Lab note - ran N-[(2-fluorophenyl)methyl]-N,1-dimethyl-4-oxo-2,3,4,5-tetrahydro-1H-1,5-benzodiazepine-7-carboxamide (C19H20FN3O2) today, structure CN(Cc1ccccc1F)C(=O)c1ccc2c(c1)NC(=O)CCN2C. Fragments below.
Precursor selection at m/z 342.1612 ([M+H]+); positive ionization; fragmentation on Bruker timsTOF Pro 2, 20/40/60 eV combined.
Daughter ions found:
strong (>30%): 109.0453 [C7H6F+] 203.0821 [C11H11N2O2+] 342.1619 [C19H21FN3O2+]
medium (5-30%): 190.0979 [C10H12N3O+] 133.0766 [C8H9N2+] 83.0292 176.0930 [C10H12N2O+] 175.0873 233.1152 [C12H15N3O2+]
weak (<5%): 121.0769 147.0920 [C9H11N2+] 92.0497 [C6H6N+] 132.0686 [C8H8N2+] 106.0657
Collision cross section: 184.1
